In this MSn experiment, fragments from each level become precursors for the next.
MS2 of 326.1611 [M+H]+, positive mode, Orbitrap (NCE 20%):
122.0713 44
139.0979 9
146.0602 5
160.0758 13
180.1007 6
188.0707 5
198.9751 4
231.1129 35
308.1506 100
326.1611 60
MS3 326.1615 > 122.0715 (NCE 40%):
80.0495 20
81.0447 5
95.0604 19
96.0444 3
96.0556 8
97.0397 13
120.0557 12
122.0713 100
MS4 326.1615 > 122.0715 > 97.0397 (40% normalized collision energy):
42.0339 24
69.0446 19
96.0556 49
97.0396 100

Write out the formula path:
C17H20N5O2+ -(C11H12N2O2)-> C6H8N3+
{"formula": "C17H19N5O2", "class": "Indoles and derivatives / N-alkylindoles", "smiles": "Cn1ccc2c(OCC(=O)NCCNc3ncccn3)cccc21"}
